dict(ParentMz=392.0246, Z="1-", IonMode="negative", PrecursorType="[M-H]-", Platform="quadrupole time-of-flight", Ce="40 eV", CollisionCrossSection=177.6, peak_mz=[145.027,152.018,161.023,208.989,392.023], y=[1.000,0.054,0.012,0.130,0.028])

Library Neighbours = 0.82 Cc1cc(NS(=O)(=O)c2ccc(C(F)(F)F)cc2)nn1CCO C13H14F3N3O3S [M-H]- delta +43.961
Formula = C15H14F3NO4S2
Precursor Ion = C15H13F3NO4S2-
Fragments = 208.989 C7H4F3O2S-; 152.018 C7H6NOS-; 145.027 C7H4F3-
Rdbe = 8
Name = methyl 4,5-dimethyl-2-[2-(trifluoromethyl)benzenesulfonamido]thiophene-3-carboxylate
Smiles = COC(=O)c1c(NS(=O)(=O)c2ccccc2C(F)(F)F)sc(C)c1C
